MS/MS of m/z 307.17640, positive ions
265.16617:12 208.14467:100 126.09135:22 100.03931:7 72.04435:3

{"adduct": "[M+H]+", "neutral_mass": "306.1692", "formula": "C15H22N4O3", "precursor_ion": "C15H23N4O3+", "fragments": "265.16617 C13H21N4O2+, 208.14467 C11H18N3O+, 126.09135 C7H12NO+", "smiles": "C1CC1c1noc(CC2CCCN(C(=O)CNC(C)=O)C2)n1", "instrument": "Orbitrap ID-X", "collision_energy": "NCE 30"}
